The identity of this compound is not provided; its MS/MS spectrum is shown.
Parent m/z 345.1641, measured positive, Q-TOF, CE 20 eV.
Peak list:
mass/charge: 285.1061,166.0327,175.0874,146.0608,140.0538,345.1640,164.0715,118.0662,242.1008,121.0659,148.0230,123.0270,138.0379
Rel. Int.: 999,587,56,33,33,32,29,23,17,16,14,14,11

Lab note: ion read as [M+H]+, so M = 345.1641 - 1.0073 = 344.1568 Da.
Taking C19H24N2O2S from the 64 candidates at 10 ppm (+2.8 ppm error, RDBE 9).
Given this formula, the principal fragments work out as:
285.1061 C16H17N2OS+, loss of C3H8O
175.0874 C10H11N2O+, loss of C9H14OS
166.0327 C8H8NOS+, loss of C11H17NO
146.0608 C9H8NO+, loss of C10H17NOS
140.0538 C7H10NS+, loss of C12H15NO2
Observed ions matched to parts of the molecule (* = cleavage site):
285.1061 *Cc1ccccc1CNC(=O)N1CCc2sccc2C1
166.0327 *C(=O)N1CCc2sccc2C1
146.0608 *Cc1ccccc1CNC(*)=O
140.0538 *N1CCc2sccc2C1
Answer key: N-({2-[(propan-2-yloxy)methyl]phenyl}methyl)-4H,5H,6H,7H-thieno[3,2-c]pyridine-5-carboxamide (C19H24N2O2S); SMILES CC(C)OCc1ccccc1CNC(=O)N1CCc2sccc2C1
